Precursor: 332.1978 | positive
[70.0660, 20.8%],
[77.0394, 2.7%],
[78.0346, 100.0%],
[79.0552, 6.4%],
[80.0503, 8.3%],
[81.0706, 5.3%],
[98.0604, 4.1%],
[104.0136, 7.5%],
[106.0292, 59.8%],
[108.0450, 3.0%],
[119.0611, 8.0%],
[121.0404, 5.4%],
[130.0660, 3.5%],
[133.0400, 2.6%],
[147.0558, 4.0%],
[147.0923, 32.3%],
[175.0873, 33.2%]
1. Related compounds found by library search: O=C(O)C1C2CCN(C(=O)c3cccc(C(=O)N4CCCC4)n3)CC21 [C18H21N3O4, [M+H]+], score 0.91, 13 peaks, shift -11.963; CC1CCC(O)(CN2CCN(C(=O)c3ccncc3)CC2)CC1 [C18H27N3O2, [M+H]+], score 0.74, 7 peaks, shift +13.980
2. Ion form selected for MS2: [M+H]+
3. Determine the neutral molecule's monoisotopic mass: 331.1896
4. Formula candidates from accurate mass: C10H27ClFN7O2 (+1.9 ppm), C18H25N3O3 (+2.8 ppm), C11H22FN9O2 (+7.5 ppm), C23H25NO (-9.3 ppm); 23 CHNOPSFCl formulas within 10 ppm
5. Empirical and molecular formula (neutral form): C18H25N3O3
6. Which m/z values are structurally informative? 70.0660 = pyrrolinium (proline/pyrrolidine immonium)
7. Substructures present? amide; methoxy; pyridine; piperidine; pyrrolidine
8. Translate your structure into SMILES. n1c(C(=O)N2CCCC2)cccc1C(=O)N1CCC(C)(OC)CC1
9. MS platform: Bruker timsTOF Pro 2
10. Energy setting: 60 eV
11. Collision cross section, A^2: 182.7
